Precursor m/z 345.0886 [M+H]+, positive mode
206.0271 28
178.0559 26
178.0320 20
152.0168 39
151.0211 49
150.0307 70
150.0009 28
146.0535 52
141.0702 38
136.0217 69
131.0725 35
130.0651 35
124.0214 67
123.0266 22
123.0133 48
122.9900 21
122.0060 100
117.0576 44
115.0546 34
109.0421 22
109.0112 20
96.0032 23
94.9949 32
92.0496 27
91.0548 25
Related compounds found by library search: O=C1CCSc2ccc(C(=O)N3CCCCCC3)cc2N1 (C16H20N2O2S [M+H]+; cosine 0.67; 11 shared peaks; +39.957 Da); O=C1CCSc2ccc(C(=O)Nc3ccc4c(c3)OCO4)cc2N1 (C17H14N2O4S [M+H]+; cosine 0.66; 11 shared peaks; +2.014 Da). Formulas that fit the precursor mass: C11H18ClF5O4 (-0.2 ppm), C15H15F3N2O2S (+2.0 ppm), C20H12N2O4 (+4.7 ppm); 112 CHNOPSFCl formulas within 10 ppm. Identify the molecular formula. C15H15F3N2O2S. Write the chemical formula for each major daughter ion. 152.0168 C7H6NOS+, 151.0211 C8H7OS+, 136.0217 C7H6NS+, 131.0725 C9H9N+, 130.0651 C9H8N+, 124.0214 C6H6NS+, 122.0060 C6H4NS+, 117.0576 C8H7N+. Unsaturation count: 8. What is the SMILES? C=CCN(CC(F)(F)F)C(=O)c1ccc2c(c1)NC(=O)CCS2. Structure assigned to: 4-oxo-N-(prop-2-en-1-yl)-N-(2,2,2-trifluoroethyl)-2,3,4,5-tetrahydro-1,5-benzothiazepine-7-carboxamide. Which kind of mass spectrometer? Bruker timsTOF Pro 2. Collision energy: 60 eV. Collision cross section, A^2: 177.0.
